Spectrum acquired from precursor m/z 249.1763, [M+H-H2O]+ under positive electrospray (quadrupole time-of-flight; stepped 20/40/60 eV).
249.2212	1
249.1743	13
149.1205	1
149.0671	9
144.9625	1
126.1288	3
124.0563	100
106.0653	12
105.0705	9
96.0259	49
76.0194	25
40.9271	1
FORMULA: C15H23FN2O
SMILES: CC(NCC1(C(O)C(C)C)CC1)c1cncc(F)c1
